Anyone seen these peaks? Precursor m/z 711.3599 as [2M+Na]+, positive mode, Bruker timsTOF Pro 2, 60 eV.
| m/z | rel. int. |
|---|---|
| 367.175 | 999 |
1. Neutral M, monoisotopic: 344.1848
2. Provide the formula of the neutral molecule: C18H24N4O3
3. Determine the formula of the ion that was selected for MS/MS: C36H48N8NaO6+
